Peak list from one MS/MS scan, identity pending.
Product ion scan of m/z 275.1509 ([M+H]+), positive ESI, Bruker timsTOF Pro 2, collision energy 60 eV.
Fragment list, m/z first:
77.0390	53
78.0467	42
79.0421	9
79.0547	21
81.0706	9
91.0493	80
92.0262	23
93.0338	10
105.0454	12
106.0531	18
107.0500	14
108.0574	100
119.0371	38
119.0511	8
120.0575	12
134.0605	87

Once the [M+H]+ adduct is accounted for, M = 275.1509 - 1.0073 = 274.1436 Da.
Got 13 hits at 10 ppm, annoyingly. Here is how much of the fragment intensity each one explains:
C11H19FN4O3 -1.8 ppm, 67%
C14H18N4O2 +2.4 ppm, 84%
C12H23N2O3P -3.7 ppm, 67%
C9H19ClN8 +5.5 ppm, 83%
Looks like C14H18N4O2 is the answer: fragments fit, +2.4 ppm, RDBE 8.
Assign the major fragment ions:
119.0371 C5H3N4+, loss of C9H16O2
108.0574 C5H6N3+, loss of C9H13NO2
107.0500 C7H7O+, loss of C7H12N4O
92.0262 C4H2N3+, loss of C10H17NO2
79.0547 C6H7+, loss of C8H12N4O2
78.0467 C6H6+, loss of C8H13N4O2
77.0390 C6H5+, loss of C8H14N4O2; phenyl
Give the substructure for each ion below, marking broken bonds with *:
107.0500 *c1cccc(OC)c1
78.0467 *c1cccc(*)c1
77.0390 *c1cccc(*)c1
The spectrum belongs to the C14H18N4O2 compound COc1cccc(-c2nnn(C3CCCCC3O)n2)c1.
